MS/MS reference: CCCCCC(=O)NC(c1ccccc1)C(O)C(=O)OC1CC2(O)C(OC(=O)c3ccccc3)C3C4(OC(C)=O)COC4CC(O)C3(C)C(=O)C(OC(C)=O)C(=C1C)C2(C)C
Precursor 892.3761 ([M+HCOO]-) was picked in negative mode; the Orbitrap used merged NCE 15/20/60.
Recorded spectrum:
pic 121.0287 intensité 1000 = C7H5O2-; pic 165.0913 intensité 55 = C10H13O2-; pic 319.1535 intensité 220 = C18H23O5-; pic 373.1653 intensité 59; pic 525.2122 intensité 225 = C29H33O9-
